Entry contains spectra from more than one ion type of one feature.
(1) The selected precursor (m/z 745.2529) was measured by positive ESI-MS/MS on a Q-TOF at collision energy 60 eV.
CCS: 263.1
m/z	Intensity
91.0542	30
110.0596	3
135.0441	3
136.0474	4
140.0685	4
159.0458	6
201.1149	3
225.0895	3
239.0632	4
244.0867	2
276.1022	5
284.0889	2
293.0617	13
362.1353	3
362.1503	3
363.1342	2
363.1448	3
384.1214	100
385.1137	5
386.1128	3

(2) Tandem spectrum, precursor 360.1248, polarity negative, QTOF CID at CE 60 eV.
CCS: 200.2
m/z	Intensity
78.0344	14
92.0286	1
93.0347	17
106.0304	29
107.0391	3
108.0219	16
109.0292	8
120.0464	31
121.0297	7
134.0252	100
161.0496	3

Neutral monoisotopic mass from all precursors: 361.1318 from 745.2529 as [2M+Na]+; 361.1321 from 360.1248 as [M-H]-.
Which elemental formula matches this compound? C22H19NO4
Major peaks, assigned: from the [2M+Na]+ precursor, 384.1214 C22H19NNaO4+; 159.0458 C10H7O2+; 91.0542 C7H7+
Connectivity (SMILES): O=C(Nc1ccc(OCc2ccccc2)cc1)C1COc2ccccc2O1
